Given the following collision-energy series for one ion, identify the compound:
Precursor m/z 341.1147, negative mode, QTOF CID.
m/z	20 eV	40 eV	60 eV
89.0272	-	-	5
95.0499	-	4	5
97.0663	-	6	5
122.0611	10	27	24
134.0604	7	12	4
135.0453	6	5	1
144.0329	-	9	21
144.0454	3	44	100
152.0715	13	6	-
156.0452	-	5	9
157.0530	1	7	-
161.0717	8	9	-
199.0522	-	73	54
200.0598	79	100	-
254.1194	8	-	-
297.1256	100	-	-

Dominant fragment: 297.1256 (C17H17N2O3-) at low energy, 144.0454 (C9H6NO-) at high energy.
ADDUCT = [M-H]-
FRAGMENTS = 297.1256 C17H17N2O3-, 200.0598 C11H8N2O2-, 199.0522 C11H7N2O2-, 152.0715 C8H10NO2-, 144.0454 C9H6NO-, 134.0604 C8H8NO-, 122.0611 C7H8NO-
FORMULA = C18H18N2O5
SMILES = O=C(NC(C(=O)O)c1ccc2c(c1)CCO2)c1noc2c1CCCC2
NAME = 2-(2,3-dihydro-1-benzofuran-5-yl)-2-[(4,5,6,7-tetrahydro-1,2-benzoxazol-3-yl)formamido]acetic acid
